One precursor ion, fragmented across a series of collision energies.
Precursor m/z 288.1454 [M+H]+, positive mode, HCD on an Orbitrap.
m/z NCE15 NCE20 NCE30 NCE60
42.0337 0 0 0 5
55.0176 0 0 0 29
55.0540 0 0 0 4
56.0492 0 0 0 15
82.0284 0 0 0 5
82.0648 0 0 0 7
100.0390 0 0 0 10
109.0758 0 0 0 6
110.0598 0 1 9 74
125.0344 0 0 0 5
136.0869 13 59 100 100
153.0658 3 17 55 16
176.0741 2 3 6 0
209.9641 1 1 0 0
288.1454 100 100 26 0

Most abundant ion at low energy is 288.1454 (C14H18N5O2+); at high energy it is 136.0869 (C7H10N3+).
{"formula": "C14H17N5O2", "smiles": "CCn1cc(CNc2ncnc3c2CCC3)c(=O)[nH]c1=O"}
